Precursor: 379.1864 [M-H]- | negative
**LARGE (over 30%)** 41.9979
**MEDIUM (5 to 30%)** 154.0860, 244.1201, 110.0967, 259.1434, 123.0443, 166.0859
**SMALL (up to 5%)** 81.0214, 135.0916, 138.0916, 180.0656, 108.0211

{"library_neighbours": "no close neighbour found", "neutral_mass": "380.1947", "formula": "C19H28N2O6", "fragments": "259.1434 C15H19N2O2-, 154.0860 C8H12NO2-, 123.0443 C7H7O2-, 110.0967 C7H12N-, 41.9979 CNO-", "smiles": "COC(=O)C(CC(C)C)NC(=O)CCNC(=O)c1ccc(OC)c(OC)c1", "name": "methyl N-)(3,4-dimethoxyphenyl)carbonyl(-beta-alanylleucinate", "instrument": "Orbitrap ID-X", "collision_energy": "NCE 60"}
